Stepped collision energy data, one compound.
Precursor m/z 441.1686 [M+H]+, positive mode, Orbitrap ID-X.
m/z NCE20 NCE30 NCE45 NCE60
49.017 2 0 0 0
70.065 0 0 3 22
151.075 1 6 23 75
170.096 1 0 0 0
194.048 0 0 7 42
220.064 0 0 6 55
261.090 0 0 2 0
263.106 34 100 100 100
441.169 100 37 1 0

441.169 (C23H26ClN4O3+) is most intense at low collision energy but is overtaken by 263.106 (C13H16ClN4+) at high collision energy.
FORMULA	C23H25ClN4O3
SMILES	c1(OC)ccc(CC(=O)N2CCN(c3nccn3-c3cccc(Cl)c3)CC2)cc1OC
